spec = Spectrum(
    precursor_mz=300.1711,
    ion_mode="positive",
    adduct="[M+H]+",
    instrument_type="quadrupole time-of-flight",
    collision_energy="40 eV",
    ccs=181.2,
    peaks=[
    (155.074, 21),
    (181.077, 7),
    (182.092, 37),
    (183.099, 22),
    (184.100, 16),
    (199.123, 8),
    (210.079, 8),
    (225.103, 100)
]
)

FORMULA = C17H21N3O2
PRECURSOR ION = C17H22N3O2+
GROUPS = alcohol; urea; benzene ring; pyridine
SMILES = CC(NC(=O)NCCCO)c1ccc(-c2ccncc2)cc1
